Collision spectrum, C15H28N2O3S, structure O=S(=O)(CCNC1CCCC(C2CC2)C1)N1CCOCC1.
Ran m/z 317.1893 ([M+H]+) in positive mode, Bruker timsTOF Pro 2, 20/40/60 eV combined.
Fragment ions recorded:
{"peak_mz": [81.070, 317.190, 88.076, 123.117, 79.054, 195.080, 152.144, 230.122], "ab": [100, 100, 75, 43, 26, 23, 21, 21], "ann": ["C6H9+", "C15H29N2O3S+", "C4H10NO+", "C9H15+", "C6H7+", "", "C10H18N+", "C11H20NO2S+"]}
Collision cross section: 180.0
